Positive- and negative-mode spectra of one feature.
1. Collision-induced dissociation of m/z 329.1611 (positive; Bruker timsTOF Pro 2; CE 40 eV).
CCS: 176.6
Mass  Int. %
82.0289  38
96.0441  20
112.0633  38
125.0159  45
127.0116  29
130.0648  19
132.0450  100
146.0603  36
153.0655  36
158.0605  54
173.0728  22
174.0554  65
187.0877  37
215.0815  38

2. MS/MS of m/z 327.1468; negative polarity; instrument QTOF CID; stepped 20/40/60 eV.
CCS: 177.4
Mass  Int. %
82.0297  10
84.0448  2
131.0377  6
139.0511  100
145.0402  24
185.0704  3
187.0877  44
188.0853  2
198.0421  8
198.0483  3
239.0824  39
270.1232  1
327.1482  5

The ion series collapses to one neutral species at 328.1538 from 329.1611 as [M+H]+; 328.1541 from 327.1468 as [M-H]-.
Molecular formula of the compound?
C17H20N4O3
Annotate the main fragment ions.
from the [M+H]+ precursor, 215.0815 C12H11N2O2+, 158.0605 C10H8NO+, 132.0450 C8H6NO+, 112.0633 C5H8N2O+, 82.0289 C4H4NO+
Enter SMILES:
Cn1c(CNc2ccccc2C(=O)NC2CC2)cc(=O)n(C)c1=O
